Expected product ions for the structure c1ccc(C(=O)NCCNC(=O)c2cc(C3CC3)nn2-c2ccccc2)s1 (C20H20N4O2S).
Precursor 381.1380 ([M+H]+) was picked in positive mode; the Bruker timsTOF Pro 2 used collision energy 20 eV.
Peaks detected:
strong (>30%): 154.033 [C7H8NOS+] 211.087 [C13H11N2O+] 253.145 [C15H17N4+] 254.137 381.138 [C20H21N4O2S+]
medium (5-30%): 153.049 [C7H9N2S+] 228.113 [C13H14N3O+] 297.135 [C16H17N4O2+] 363.128 [C20H19N4OS+]
weak (<5%): 110.990 [C5H3OS+] 255.132
Ion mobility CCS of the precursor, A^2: 196.2
